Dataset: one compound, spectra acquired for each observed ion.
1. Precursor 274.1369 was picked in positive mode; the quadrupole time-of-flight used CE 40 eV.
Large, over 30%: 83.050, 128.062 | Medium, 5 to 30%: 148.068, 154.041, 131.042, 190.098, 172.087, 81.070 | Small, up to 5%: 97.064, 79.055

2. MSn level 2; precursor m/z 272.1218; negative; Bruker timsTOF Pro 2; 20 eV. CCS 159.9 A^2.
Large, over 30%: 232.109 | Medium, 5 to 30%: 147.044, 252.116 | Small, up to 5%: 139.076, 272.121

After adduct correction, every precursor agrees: 273.1296 from 274.1369 as [M+H]+, 273.1291 from 272.1218 as [M-H]-.
Question: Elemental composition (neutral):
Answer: C12H17F2N3O2
Question: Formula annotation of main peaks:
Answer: from the [M+H]+ precursor, 154.041 C6H5FN3O+, 148.068 C5H8F2N3+, 131.042 C5H5F2N2+, 128.062 C5H7FN3+, 83.050 C5H7O+
Question: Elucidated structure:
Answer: C1CC(CC(=O)Nc2c(C(F)F)n[nH]c2C)CCO1
Question: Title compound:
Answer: N-[3-(difluoromethyl)-5-methyl-1H-pyrazol-4-yl]-2-(oxan-4-yl)acetamide
